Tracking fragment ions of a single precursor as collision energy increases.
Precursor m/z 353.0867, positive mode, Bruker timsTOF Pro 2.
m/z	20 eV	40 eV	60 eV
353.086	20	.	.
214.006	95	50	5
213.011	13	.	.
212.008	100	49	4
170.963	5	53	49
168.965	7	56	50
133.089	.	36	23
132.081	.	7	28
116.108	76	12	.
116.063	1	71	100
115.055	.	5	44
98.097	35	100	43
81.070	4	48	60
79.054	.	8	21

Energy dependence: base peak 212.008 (C9H11BrN+) at low CE -> 116.063 (C9H8+) at high CE.
1. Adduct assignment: [M+H]+
2. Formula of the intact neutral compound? C16H21BrN2O2
3. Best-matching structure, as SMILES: O=C(NC1CCCCC1O)NC1CC1c1ccc(Br)cc1
